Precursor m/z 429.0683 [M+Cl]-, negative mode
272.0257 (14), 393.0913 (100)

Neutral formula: C21H18N2O4S. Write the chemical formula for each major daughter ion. 393.0913 C21H17N2O4S-. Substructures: phenol; methoxy; aniline nitrogen; sulfonamide; benzene ring. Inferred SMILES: COc1ccc(CN(C2=NS(=O)(=O)c3ccccc32)c2ccc(O)cc2)cc1. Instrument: Orbitrap ID-X. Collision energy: NCE 15%.
